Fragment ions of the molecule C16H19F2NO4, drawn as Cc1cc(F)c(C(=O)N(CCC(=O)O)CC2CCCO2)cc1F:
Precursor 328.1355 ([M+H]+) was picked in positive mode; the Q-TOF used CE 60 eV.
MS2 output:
strong (>30%): 127.037 [C7H5F2+] 155.031 [C8H5F2O+]
medium (5-30%): 101.020 107.030
Collision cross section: 170.5
